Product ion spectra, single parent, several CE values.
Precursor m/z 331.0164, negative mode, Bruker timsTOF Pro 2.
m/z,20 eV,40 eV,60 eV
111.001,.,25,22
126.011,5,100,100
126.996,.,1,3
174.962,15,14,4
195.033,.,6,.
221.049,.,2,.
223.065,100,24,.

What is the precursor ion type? [M-H]-
Determine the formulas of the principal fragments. 174.962 C6H4ClO2S-, 111.001 C6H4Cl-
Which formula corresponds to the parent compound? C12H13ClN2O5S
Translate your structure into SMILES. O=S(=O)(c1ccc(C(=O)O)c(Cl)c1)N1CCCC1C(N)=O
